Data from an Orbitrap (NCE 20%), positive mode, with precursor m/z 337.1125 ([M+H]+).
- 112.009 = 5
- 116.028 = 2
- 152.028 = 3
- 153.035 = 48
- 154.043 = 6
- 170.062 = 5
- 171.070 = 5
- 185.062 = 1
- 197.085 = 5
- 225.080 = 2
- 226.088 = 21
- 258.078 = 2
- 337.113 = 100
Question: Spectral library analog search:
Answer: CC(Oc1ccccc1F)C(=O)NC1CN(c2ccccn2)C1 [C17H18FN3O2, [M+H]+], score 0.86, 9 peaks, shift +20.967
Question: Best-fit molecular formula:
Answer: C15H17FN4O2S
Question: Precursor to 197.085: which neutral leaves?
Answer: C7H5FO2
Question: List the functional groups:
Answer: amide, benzene ring, aryl fluoride
Question: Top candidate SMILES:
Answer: C1(NC(=O)C(C)Oc2ccccc2F)CN(c2nnc(C)s2)C1
